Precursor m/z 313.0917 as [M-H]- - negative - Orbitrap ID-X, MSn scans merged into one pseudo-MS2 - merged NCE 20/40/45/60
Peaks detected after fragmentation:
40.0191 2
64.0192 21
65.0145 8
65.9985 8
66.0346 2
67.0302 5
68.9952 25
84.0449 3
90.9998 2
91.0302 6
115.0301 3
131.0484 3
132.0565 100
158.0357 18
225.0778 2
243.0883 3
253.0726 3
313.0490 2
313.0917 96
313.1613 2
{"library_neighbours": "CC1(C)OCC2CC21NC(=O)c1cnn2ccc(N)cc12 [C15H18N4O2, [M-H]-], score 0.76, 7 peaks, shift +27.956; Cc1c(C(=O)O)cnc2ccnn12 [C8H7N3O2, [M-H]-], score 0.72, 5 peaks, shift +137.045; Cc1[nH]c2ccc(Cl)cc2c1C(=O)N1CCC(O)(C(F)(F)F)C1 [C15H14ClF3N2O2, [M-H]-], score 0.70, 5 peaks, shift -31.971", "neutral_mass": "314.0991", "formula": "C13H13F3N4O2", "smiles": "Nc1ccn2ncc(C(=O)N3CCOC(C(F)(F)F)C3)c2c1"}
